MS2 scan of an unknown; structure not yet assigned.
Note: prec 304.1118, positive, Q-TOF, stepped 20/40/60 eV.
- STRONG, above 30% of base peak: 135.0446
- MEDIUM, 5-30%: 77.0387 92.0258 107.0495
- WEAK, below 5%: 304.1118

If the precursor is [M+H]+, then M = 304.1118 - 1.0073 = 303.1045 Da.
45 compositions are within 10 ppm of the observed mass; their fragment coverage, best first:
C8H17N9S2 -1.0 ppm, 100%
C15H17N3O2S +1.2 ppm, 100%
C11H17N3O7 -7.0 ppm, 100%
Explained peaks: C15H17N3O2S ties C8H17N9S2. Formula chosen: C15H17N3O2S (+1.2 ppm, RDBE 9).
Fragment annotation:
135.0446 C8H7O2+, loss of C7H11N3S; methylenedioxybenzyl or methoxybenzoyl
107.0495 C7H7O+, loss of C8H11N3OS
77.0387 C6H5+, loss of C9H13N3O2S; phenyl
Fragment-to-structure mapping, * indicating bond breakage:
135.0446 *C(=O)c1ccc(OC)cc1
107.0495 *c1ccc(OC)cc1
77.0387 *c1ccc(*)cc1
Final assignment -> 1-(4-methoxybenzoyl)-4-(1,3-thiazol-2-yl)piperazine, C15H17N3O2S, c1(OC)ccc(C(=O)N2CCN(c3nccs3)CC2)cc1
